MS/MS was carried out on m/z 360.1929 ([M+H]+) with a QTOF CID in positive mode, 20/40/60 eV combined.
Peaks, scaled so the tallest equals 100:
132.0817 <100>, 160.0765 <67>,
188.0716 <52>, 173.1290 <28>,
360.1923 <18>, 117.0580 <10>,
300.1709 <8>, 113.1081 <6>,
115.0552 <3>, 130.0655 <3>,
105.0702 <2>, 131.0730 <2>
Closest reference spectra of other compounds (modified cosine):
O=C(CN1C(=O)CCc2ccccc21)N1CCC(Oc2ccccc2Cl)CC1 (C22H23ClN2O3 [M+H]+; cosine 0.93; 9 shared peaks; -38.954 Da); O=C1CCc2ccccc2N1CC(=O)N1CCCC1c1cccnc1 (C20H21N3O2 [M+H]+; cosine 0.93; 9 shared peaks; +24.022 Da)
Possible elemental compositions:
C20H21N7 (-0.6 ppm), C18H30ClNO4 (-2.0 ppm), C19H25N3O4 (+3.1 ppm), C14H25F4N3O3 (+6.7 ppm); 50 CHNOPSFCl formulas within 10 ppm
MolecularFormula:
C19H25N3O4
Interpreted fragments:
188.0716 C11H10NO2+; 160.0765 C10H10NO+; 132.0817 C9H10N+
Give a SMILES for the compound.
CC(CC(=O)O)N1CCN(C(=O)CN2C(=O)CCc3ccccc32)CC1
